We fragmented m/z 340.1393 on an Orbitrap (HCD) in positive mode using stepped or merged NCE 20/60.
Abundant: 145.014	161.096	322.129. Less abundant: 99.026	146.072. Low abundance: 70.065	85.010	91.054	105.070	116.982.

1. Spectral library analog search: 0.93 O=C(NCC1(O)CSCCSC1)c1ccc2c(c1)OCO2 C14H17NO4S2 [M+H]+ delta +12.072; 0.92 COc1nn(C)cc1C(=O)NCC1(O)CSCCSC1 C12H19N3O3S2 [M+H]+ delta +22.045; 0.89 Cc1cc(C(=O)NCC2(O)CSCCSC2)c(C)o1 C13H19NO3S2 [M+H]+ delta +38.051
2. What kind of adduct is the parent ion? [M+H]+
3. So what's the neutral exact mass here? 339.1327
4. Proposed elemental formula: C17H25NO2S2
5. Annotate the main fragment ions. 322.129 C17H24NOS2+; 161.096 C11H13O+; 146.072 C10H10O+; 145.014 C6H9S2+; 99.026 C5H7S+
6. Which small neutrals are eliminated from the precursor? H2O (water) to 322.129
7. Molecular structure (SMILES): CC(C)(C)c1ccc(C(=O)NCC2(O)CSCCSC2)cc1
